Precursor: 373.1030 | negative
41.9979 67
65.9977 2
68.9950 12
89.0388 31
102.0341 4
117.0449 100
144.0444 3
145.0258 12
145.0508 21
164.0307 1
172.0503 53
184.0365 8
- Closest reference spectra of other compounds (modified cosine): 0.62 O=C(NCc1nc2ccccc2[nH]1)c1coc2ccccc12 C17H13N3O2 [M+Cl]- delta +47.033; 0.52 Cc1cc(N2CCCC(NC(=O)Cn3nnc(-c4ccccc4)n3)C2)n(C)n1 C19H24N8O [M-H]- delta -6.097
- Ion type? [M-H]-
- neutral_monoisotopic_mass: 374.1103
- Formulas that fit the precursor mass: C17H13F3N6O (0.0 ppm), C13H27ClN2O4S2 (+0.5 ppm), C18H18N2O7 (-3.0 ppm), C11H23N2O10P (+3.3 ppm); 69 CHNOPSFCl formulas within 5 ppm
- Molecular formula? C17H13F3N6O
- Major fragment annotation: 41.9979 CNO-
- Putative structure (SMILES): O=C(Cn1nnc(-c2ccccc2)n1)NN=Cc1ccccc1C(F)(F)F
- MS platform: Orbitrap ID-X
- Which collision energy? NCE 60
